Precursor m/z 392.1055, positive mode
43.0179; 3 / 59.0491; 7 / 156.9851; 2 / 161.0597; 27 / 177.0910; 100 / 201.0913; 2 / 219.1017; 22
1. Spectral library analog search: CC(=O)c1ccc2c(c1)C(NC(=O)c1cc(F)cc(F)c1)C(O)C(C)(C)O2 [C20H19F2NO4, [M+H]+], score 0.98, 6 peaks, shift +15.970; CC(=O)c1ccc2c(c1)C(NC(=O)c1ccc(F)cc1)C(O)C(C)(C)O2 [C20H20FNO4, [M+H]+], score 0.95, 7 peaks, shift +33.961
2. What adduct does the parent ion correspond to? [M+H]+
3. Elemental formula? C20H19ClFNO4
4. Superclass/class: 1-benzopyrans
5. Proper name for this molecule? Tonabersat
6. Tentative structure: CC(=O)c1ccc2c(c1)C(NC(=O)c1ccc(F)c(Cl)c1)C(O)C(C)(C)O2
7. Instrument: Orbitrap ID-X
8. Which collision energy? NCE 20%
